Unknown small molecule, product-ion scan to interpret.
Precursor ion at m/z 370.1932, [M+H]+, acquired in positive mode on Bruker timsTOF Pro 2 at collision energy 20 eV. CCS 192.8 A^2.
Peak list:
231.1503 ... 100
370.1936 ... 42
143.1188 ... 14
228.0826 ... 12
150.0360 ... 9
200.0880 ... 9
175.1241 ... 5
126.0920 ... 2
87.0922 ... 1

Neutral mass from [M+H]+: 370.1932 - 1.0073 = 369.1859 Da.
Searched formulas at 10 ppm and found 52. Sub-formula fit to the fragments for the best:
C21H24FN3O2 +1.8 ppm, 100%
C13H23N9O4 -3.7 ppm, 94%
C24H23N3O +4.9 ppm, 94%
Result: C21H24FN3O2 explains the most MS/MS signal at +1.8 ppm, RDBE 11.
Which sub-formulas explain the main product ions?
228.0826 C14H11FNO+, loss of C7H14N2O
200.0880 C13H11FN+, loss of C8H14N2O2
150.0360 C8H5FNO+, loss of C13H20N2O
143.1188 C7H15N2O+, loss of C14H10FNO
Confirmed: CCC(=O)N1CCC(NC(C(=O)Nc2ccc(F)cc2)c2ccccc2)C1 (C21H24FN3O2).
